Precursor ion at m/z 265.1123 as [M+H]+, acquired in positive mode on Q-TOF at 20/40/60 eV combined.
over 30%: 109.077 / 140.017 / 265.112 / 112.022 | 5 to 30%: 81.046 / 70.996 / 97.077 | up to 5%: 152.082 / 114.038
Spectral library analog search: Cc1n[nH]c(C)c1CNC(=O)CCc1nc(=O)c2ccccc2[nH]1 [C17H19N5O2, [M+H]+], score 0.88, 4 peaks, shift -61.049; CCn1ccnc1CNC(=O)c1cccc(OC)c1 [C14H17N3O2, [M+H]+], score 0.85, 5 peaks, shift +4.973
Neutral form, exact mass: 264.1045
Formula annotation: C12H16N4OS
Compound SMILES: CCn1ccnc1CNC(=O)c1sc(C)nc1C
Which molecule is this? N-[(1-ethyl-1H-imidazol-2-yl)methyl]-2,4-dimethyl-1,3-thiazole-5-carboxamide
